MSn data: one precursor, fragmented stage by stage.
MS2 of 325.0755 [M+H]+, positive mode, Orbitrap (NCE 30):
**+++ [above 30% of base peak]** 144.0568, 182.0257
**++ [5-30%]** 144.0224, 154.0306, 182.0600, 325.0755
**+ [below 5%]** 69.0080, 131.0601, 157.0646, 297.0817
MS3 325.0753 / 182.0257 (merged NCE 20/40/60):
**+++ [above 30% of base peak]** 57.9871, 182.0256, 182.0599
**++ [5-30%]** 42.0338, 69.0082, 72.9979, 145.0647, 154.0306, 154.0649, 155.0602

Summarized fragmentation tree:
C16H13N4O2S+, minus C10H7O gives C6H6N4OS+
Give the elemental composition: C16H12N4O2S. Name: 3-methyl-7-[(2-naphthyloxy)methyl]-4H-[1,3,4]thiadiazolo[2,3-c][1,2,4]triazin-4-one. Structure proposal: n1nc2sc(COc3ccc4ccccc4c3)nn2c(=O)c1C.
